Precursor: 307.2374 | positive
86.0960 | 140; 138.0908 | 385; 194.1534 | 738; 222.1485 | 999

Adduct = [M+H]+
Formula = C18H30N2O2
Neutral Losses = C5H11N (piperidine) to 222.1485
Groups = amide, ketone, tertiary amine, piperidine
Smiles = C1CCCCN1CCNC(=O)C12CCC(C)(C(=O)C1)C2(C)C
Instrument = Orbitrap ID-X
Collision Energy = NCE 60
